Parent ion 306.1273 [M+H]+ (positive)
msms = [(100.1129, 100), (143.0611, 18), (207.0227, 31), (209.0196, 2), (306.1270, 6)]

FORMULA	C15H19N3O2S
FRAGMENTS	207.0227 C9H7N2O2S+, 143.0611 C9H7N2+, 100.1129 C6H14N+
SMILES	O=S(=O)(Nc1cccc2cccnc12)N1CCCCCC1
NAME	N-(quinolin-8-yl)azepane-1-sulfonamide
INSTRUMENT	Bruker timsTOF Pro 2
COLLISION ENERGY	20 eV
CCS	166.8
